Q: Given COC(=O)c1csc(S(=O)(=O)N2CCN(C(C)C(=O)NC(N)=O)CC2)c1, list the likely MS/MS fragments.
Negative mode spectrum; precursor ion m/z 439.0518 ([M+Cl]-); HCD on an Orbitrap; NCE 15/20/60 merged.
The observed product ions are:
41.9985 : 12 CNO-
64.9697 : 19 HO2S-
77.9650 : 14 NO2S-
141.0010 : 42
219.9733 : 23
360.0719 : 20
403.0773 : 100
